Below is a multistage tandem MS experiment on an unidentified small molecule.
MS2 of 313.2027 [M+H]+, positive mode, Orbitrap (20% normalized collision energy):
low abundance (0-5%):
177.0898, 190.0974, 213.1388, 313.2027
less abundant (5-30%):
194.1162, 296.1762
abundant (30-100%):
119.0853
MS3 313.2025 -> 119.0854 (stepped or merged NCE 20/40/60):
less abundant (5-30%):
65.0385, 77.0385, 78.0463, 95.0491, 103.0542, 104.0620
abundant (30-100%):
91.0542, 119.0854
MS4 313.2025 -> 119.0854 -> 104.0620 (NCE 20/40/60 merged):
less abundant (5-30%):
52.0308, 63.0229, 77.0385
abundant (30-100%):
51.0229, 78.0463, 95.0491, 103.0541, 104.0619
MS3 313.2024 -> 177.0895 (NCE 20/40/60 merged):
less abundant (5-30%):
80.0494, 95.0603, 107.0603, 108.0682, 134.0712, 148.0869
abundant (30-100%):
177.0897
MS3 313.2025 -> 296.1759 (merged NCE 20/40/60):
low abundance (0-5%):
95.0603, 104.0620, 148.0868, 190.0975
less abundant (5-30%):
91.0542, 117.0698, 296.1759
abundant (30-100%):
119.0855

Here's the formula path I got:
C18H25N4O+ -(C9H14N4O)-> C9H11+ -(CH3)-> C8H8+
C18H25N4O+ -(C9H14N)-> C9H11N3O+
C18H25N4O+ -(H3N)-> C18H22N3O+
Proposed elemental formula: C18H24N4O. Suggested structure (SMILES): CCc1cccc(CNC2CCC(=O)NC2c2cnn(C)c2)c1.
